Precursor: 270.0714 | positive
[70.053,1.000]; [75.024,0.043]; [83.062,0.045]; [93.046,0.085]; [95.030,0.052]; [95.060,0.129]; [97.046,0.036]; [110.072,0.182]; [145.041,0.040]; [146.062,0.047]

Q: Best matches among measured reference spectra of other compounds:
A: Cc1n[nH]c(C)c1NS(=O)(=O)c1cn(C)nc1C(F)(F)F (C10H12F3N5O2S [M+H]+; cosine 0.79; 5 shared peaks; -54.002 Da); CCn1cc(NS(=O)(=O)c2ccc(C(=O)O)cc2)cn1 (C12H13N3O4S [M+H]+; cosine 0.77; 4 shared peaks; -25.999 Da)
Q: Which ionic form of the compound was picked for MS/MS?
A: [M+H]+
Q: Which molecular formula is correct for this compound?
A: C11H12FN3O2S
Q: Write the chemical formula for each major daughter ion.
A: 97.046 C6H6F+, 95.060 C5H7N2+, 95.030 C6H4F+, 83.062 C4H7N2+
Q: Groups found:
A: sulfonamide, benzene ring, pyrazole, aryl fluoride
Q: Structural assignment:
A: Cc1n[nH]c(C)c1NS(=O)(=O)c1cccc(F)c1
Q: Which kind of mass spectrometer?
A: Bruker timsTOF Pro 2
Q: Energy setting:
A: 60 eV
